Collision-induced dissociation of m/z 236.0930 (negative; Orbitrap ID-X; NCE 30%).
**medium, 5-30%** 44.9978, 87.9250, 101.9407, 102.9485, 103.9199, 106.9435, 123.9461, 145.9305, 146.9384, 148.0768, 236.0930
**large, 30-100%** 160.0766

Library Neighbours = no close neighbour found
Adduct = [M-H]-
Formula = C12H15NO4
Rdbe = 6
